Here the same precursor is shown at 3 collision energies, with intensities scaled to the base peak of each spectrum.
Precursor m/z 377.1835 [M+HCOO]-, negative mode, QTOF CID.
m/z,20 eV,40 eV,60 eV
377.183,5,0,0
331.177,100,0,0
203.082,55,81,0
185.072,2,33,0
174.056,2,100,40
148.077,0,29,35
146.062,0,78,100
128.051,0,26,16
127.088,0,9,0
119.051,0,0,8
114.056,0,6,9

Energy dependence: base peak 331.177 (C17H23N4O3-) at low CE -> 146.062 (C9H8NO-) at high CE.
Proposed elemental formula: C17H24N4O3. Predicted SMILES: CNC(=O)c1cccc(CCNC(=O)N2CC(=O)N(C)C(C)C2)c1. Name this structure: 3,4-dimethyl-N-{2-[3-(methylcarbamoyl)phenyl]ethyl}-5-oxopiperazine-1-carboxamide.
